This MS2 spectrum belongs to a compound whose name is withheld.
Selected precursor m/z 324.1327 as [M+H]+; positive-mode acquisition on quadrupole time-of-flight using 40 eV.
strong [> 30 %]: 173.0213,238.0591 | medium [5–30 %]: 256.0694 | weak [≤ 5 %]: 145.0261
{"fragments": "256.0694 C11H9F3N3O+, 238.0591 C11H7F3N3+, 173.0213 C8H4F3O+", "formula": "C16H16F3N3O", "rdbe": "9", "groups": "amide, benzene ring, pyrazole, trifluoromethyl", "smiles": "O=C(Nc1ccnn1C1CCCC1)c1ccc(C(F)(F)F)cc1"}
